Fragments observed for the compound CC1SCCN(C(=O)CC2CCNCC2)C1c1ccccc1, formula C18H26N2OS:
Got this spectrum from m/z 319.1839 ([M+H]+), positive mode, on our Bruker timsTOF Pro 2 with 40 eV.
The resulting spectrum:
82.065|1.000
126.092|0.967
149.042|0.477
125.108|0.169
184.080|0.120
158.065|0.111
83.049|0.111
177.074|0.107
201.106|0.087
80.050|0.048
134.019|0.047
194.100|0.043
117.070|0.037
91.055|0.032
Ion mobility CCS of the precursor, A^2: 179.0
